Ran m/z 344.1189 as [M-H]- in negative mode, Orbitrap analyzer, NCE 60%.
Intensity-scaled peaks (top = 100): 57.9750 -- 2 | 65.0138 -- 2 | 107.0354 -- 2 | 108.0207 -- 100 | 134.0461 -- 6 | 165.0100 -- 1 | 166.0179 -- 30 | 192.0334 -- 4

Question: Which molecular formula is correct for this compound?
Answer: C16H19N5O2S
Question: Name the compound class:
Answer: Organoheterocyclic compounds > Imidazopyrimidines > Purines and purine derivatives
Question: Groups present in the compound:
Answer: thioether; benzene ring; imidazole; pyrimidine
Question: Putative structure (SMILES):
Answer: CCCOc1ccc(OCCSc2nc3ncnc(N)c3[nH]2)cc1
